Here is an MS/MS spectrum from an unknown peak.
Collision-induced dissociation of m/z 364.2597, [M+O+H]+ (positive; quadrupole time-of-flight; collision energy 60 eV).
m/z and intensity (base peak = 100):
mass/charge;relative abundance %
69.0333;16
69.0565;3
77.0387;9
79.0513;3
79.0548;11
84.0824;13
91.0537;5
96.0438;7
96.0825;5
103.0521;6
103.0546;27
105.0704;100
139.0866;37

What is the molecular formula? C20H33N3O2. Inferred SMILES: N1(CCc2ccccc2)CCC(CNC(=O)NCC(C)(O)C(C)C)C1.
